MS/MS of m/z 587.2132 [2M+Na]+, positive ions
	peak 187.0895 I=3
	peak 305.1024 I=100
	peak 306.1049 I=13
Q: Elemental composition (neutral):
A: C15H14N4O2
Q: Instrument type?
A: Bruker timsTOF Pro 2
Q: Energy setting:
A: 60 eV
Q: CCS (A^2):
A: 227.5
